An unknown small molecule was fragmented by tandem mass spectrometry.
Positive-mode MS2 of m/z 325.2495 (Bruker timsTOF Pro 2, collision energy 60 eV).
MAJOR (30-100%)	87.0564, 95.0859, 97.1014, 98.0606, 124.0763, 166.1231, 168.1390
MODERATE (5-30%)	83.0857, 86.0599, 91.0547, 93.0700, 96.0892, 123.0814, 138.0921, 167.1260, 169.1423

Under [M+H]+, neutral M equals 325.2495 - 1.0073 = 324.2422 Da.
Formula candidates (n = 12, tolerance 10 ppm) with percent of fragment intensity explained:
C18H32N2O3 +2.9 ppm, 91%
C16H29FN6 -4.8 ppm, 31%
C12H33N6O2P +6.1 ppm, 12%
C23H32O -9.5 ppm, 36%
C18H32N2O3 accounts for m/z 168.1390 as C10H18NO+, something the runner-up C23H32O cannot do.
Taking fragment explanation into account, C18H32N2O3 ranks highest (+2.9 ppm; RDBE 4).
Diagnostic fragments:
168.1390 C10H18NO+, loss of C8H15NO2
166.1231 C10H16NO+, loss of C8H17NO2
124.0763 C7H10NO+, loss of C11H23NO2
98.0606 C5H8NO+, loss of C13H25NO2
97.1014 C7H13+, loss of C11H20N2O3
95.0859 C7H11+, loss of C11H22N2O3
87.0564 C3H7N2O+, loss of C15H26O2
Compound: CC1CCC(O)(C(=O)NCCNC(=O)CC2CCCCC2)CC1; Formula: C18H32N2O3
